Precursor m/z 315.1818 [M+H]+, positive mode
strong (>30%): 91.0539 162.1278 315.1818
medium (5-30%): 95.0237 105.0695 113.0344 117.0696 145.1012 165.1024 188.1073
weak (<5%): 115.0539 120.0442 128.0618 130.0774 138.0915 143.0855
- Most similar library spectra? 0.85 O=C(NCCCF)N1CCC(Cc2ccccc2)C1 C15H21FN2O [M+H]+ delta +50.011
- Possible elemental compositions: C17H22N4O2 (+0.8 ppm), C12H25F3N4S (-2.2 ppm), C14H23FN4O3 (-2.8 ppm); 14 CHNOPSFCl formulas within 5 ppm
- Based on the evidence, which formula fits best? C17H22N4O2
- Assigned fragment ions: 188.1073 C12H14NO+; 162.1278 C11H16N+; 145.1012 C11H13+; 143.0855 C11H11+; 117.0696 C9H9+; 105.0695 C8H9+; 95.0237 C4H3N2O+; 91.0539 C7H7+
- Structure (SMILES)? COc1nn(C)cc1NC(=O)N1CCC(Cc2ccccc2)C1
- MS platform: Orbitrap ID-X
- Energy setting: merged NCE 20/30/60
